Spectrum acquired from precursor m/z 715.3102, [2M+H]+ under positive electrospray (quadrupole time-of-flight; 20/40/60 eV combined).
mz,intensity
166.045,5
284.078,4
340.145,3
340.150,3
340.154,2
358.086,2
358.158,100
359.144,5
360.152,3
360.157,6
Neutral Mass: 357.1511
Formula: C19H23N3O2S
Fragments: 358.158 C19H24N3O2S+; 166.045 C7H8N3S+
Smiles: O=C(CC12CC3CC(CC(O)(C3)C1)C2)Nc1cc(-c2cccs2)n[nH]1
